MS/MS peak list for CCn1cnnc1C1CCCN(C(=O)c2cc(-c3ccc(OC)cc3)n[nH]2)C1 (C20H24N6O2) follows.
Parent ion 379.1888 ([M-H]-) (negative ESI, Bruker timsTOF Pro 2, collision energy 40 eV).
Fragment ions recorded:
[118.0302, 44]
[143.0255, 6]
[158.0489, 29]
[173.0727, 9]
[201.0545, 17]
[214.0615, 3]
[215.0709, 2]
[216.0784, 15]
[228.0779, 4]
[364.1661, 100]
[379.1893, 7]
CCS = 197.9
